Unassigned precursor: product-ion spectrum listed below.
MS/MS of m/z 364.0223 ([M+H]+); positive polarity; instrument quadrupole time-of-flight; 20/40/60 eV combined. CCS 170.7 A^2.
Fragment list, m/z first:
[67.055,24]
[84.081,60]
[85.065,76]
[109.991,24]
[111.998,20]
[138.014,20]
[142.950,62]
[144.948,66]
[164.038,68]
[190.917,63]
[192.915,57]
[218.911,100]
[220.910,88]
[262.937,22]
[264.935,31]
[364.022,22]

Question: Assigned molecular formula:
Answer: C13H18BrNO4S
Question: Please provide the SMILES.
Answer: CCOc1ccc(Br)cc1S(=O)(=O)NCC1CCCO1
